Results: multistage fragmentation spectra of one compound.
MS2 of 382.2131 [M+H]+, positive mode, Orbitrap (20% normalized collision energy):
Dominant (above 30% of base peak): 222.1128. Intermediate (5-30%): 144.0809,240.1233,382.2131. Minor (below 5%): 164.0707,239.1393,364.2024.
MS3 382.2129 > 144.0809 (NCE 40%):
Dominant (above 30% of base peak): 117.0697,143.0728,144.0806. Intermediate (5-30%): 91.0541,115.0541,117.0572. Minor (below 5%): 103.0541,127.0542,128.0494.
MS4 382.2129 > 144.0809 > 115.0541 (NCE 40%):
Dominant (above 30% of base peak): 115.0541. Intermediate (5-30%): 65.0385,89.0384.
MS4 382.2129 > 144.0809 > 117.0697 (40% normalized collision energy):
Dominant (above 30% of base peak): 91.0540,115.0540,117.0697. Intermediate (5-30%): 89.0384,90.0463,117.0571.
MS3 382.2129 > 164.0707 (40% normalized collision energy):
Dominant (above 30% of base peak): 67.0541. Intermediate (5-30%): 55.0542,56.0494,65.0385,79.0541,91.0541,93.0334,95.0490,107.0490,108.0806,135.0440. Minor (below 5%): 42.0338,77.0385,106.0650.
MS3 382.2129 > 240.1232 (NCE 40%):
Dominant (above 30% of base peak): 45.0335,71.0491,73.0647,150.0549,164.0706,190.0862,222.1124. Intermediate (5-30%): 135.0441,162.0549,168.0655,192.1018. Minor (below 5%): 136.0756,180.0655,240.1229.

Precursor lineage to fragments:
C22H28N3O3+ -(C12H18N2O3)-> C10H10N+ -(CH3N)-> C9H7+
C22H28N3O3+ -(C12H18N2O3)-> C10H10N+ -(CHN)-> C9H9+
C22H28N3O3+ -(C13H18N2O)-> C9H10NO2+
formula: C22H27N3O3
smiles: O=c1c(C(=O)NCCc2c[nH]c3ccccc23)c(C)cc(C)n1CCCOC
